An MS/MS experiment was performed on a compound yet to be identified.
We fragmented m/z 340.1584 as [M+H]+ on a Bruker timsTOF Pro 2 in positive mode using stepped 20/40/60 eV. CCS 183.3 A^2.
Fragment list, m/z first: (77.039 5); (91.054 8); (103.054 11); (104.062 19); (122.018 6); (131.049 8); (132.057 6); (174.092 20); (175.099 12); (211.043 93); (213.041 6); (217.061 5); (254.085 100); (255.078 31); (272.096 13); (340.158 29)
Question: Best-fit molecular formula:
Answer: C17H25NO4S
Question: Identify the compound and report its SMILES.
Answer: CCc1ccc(C(=O)N2CCOCC2(C)CC)cc1S(C)(=O)=O
Question: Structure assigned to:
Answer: 3-ethyl-4-(4-ethyl-3-methanesulfonylbenzoyl)-3-methylmorpholine
